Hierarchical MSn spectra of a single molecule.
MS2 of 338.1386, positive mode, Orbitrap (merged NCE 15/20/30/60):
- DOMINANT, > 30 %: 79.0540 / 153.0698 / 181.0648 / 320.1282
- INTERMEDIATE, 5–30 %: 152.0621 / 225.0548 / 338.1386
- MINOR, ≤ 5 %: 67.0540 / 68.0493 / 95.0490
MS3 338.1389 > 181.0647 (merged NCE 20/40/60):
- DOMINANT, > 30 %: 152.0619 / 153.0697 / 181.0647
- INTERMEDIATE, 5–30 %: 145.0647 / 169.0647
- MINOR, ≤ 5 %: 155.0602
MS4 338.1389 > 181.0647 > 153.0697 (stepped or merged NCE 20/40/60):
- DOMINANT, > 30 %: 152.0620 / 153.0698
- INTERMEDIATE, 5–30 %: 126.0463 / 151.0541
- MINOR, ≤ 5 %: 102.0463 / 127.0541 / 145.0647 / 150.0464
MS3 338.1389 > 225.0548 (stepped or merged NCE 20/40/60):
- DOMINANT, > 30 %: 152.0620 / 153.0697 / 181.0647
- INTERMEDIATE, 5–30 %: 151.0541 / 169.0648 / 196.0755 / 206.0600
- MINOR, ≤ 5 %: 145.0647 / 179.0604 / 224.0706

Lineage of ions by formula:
C20H20NO4+ -(C7H11NO3)-> C13H9O+ -(CO)-> C12H9+
C20H20NO4+ -(C6H11NO)-> C14H9O3+
Adduct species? [M+H]+
Chemical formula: C20H19NO4
Give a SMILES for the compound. O=C(O)c1ccccc1-c1ccccc1C(=O)NC1CC2CCC1O2
